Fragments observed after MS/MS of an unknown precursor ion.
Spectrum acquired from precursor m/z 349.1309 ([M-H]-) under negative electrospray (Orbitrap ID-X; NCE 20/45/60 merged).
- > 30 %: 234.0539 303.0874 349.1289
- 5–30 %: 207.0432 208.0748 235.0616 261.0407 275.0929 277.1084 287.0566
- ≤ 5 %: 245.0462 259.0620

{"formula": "C19H18N4O3", "groups": "ester, amide, benzene ring, pyrimidine", "smiles": "C=C(C)C(=O)Nc1cccc(-c2ncnc3[nH]cc(C(=O)OCC)c23)c1", "name": "JAK3-IN-6"}
